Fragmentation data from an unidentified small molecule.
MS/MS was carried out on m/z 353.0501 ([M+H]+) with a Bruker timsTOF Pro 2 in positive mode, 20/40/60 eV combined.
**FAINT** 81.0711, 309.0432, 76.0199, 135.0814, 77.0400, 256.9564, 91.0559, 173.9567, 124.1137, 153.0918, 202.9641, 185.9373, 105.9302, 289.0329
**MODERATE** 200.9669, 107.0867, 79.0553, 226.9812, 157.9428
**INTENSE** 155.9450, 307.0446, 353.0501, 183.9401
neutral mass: 352.0423
formula: C15H17BrN2O3
rdbe: 8
smiles: O=C(O)C1CC2CCCCC2N1C(=O)c1ccc(Br)cn1
name: 1-(5-bromopyridine-2-carbonyl)-octahydro-1H-indole-2-carboxylic acid
